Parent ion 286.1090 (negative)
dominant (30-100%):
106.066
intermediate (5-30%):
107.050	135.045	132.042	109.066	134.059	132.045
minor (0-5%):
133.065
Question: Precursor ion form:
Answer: [M-H]-
Question: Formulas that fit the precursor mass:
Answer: C16H17NO4 (+1.8 ppm), C11H17F4NO3 (+6.3 ppm), C6H16ClF2N9 (-7.8 ppm); 30 CHNOPSFCl formulas within 10 ppm
Question: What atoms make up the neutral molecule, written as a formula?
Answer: C16H17NO4
Question: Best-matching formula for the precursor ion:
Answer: C16H16NO4-
Question: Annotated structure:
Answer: CCc1cc(C)c(C(=O)Nc2cc(C(=O)O)ccc2C)o1
Question: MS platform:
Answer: Bruker timsTOF Pro 2
Question: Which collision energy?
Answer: 40 eV
Question: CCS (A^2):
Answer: 176.1
